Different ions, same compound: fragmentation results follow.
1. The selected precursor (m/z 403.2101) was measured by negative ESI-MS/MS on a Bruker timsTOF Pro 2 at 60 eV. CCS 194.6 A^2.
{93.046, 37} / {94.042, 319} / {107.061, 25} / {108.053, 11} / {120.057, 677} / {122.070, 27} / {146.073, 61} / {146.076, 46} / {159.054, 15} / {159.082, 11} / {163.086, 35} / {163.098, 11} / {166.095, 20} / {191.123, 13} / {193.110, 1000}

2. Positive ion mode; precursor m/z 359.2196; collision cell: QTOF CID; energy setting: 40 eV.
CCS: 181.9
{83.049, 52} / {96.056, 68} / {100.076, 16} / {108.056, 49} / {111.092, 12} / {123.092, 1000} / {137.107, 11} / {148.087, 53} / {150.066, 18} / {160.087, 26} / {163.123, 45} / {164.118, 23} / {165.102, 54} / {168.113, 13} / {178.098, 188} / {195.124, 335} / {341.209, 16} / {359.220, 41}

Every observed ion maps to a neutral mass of 358.2119 from 403.2101 as [M+HCOO]-; 358.2123 from 359.2196 as [M+H]+.
{"formula": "C18H26N6O2", "fragments": "from the [M+H]+ precursor, 195.124 C9H15N4O+; 178.098 C9H12N3O+; 165.102 C9H13N2O+; 123.092 C7H11N2+; 96.056 C4H6N3+", "name": "N-[(3S,4S)-3-[(pyrimidin-4-yl)amino]oxan-4-yl]-3-(1,3,5-trimethyl-1H-pyrazol-4-yl)propanamide", "smiles": "Cc1nn(C)c(C)c1CCC(=O)NC1CCOCC1Nc1ccncn1"}
